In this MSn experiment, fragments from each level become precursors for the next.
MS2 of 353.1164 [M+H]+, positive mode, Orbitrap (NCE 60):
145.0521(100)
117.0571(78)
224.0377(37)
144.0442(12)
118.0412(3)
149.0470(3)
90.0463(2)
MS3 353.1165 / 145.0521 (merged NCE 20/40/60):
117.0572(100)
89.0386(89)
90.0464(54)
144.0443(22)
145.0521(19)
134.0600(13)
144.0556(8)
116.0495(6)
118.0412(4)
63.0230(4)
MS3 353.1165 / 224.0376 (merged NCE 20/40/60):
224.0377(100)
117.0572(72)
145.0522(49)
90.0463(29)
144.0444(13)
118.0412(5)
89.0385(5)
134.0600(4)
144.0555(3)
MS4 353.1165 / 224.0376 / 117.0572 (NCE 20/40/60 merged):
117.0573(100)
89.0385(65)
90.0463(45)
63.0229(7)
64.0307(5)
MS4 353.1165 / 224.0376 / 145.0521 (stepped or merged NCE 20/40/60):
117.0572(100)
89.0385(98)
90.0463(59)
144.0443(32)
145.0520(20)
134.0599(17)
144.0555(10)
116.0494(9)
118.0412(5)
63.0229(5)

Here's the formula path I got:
C16H21N2O5S+, minus C7H14NO4S gives C9H7NO+
C16H21N2O5S+, minus C6H11NO2 gives C10H10NO3S+, minus C2H3O3S gives C8H7N+
C16H21N2O5S+, minus C6H11NO2 gives C10H10NO3S+, minus CH3O2S gives C9H7NO+
Formula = C16H20N2O5S
Smiles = CS(=O)(=O)N1CCc2cc(C(=O)N3CCCC(C(=O)O)C3)ccc21
